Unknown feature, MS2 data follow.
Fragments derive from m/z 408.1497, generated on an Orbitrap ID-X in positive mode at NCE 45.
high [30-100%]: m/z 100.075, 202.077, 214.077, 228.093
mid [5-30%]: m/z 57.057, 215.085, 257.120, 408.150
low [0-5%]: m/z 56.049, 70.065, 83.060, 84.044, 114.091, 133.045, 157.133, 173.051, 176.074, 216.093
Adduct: [M+H]+
Formula: C18H22FN5O3S
Smiles: CN(C1CN(c2ccc(-c3ccc(F)cc3)nn2)C1)S(=O)(=O)N1CCOCC1
